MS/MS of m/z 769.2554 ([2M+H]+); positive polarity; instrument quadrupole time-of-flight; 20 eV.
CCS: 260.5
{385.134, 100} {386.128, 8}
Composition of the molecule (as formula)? C19H20N4O3S.
